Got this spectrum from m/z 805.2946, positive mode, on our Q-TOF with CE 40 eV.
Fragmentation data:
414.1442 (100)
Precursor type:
[2M+Na]+
Which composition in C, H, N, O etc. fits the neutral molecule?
C22H21N3O4
